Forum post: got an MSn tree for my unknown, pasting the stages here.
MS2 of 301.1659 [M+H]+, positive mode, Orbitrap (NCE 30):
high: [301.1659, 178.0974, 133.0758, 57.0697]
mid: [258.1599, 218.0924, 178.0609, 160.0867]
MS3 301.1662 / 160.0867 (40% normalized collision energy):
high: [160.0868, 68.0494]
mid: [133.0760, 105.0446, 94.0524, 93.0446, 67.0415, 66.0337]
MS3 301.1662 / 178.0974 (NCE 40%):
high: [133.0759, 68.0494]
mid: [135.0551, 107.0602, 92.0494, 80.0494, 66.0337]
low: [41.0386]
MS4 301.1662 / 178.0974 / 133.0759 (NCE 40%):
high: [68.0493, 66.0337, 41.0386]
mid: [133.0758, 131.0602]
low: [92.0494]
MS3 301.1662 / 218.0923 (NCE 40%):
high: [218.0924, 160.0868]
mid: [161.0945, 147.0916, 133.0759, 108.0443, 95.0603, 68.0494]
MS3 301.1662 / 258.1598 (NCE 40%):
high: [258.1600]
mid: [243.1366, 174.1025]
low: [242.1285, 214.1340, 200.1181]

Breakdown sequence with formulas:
C16H21N4O2+, minus C7H11NO2 gives C9H10N3+
C16H21N4O2+, minus C7H9NO gives C9H12N3O+, minus CH3NO gives C8H9N2+
C16H21N4O2+, minus CHNO gives C15H20N3O+
What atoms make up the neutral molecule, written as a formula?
C16H20N4O2
SMILES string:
Cc1cc(C(=O)Nc2cc(C(C)(C)C)no2)nc(C2CC2)n1
